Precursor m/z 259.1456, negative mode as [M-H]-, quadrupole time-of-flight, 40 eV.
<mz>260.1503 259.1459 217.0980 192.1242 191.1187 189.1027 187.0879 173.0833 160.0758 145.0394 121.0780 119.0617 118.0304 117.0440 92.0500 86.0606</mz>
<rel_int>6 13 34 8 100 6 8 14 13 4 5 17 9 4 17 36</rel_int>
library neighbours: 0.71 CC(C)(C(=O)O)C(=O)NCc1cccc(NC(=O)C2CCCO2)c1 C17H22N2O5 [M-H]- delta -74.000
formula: C15H20N2O2
fragments: 217.0980 C12H13N2O2-; 191.1187 C11H15N2O-; 173.0833 C11H11NO-; 160.0758 C10H10NO-; 119.0617 C7H7N2-; 118.0304 C7H4NO-; 92.0500 C6H6N-; 86.0606 C4H8NO-
neutral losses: C3H6 (propene) to 217.0980
smiles: N(Cc1cccc(NC(=O)C2CC2)c1)C(=O)C(C)C
